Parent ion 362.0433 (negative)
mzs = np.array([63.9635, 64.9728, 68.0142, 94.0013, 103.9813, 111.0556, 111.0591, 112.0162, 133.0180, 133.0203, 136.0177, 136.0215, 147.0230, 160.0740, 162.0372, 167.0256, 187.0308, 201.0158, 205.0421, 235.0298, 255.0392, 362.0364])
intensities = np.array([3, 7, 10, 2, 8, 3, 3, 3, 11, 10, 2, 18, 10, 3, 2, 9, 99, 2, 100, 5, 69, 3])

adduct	[M-H]-
formula	C13H12F3N3O4S
precursor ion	C13H11F3N3O4S-
fragments	255.0392 C11H6F3N2O2-, 205.0421 C10H6FN2O2-, 187.0308 C10H4FN2O-, 147.0230 C4H7N2O2S-, 133.0203 C7H2FN2-
groups	sulfonamide; benzene ring; aryl fluoride
smiles	CN1CCC(c2nc(-c3cc(OC(F)F)ccc3F)no2)S1(=O)=O
instrument	Bruker timsTOF Pro 2
collision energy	40 eV
ccs	179.0
